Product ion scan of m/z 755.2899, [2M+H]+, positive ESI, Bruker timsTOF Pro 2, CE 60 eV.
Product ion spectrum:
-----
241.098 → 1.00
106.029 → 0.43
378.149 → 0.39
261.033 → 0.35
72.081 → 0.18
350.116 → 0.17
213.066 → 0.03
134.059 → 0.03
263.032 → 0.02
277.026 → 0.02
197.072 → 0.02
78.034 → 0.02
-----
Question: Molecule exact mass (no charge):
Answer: 377.1409
Question: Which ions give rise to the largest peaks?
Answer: 261.033 C12H9N2O3S+; 241.098 C14H13N2O2+; 213.066 C12H9N2O2+; 106.029 C6H4NO+; 72.081 C4H10N+
Question: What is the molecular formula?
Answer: C18H23N3O4S
Question: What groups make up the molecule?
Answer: amide; sulfonamide; benzene ring; pyridine
Question: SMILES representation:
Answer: CCOc1ccc(NC(=O)c2cccnc2)cc1S(=O)(=O)N(CC)CC
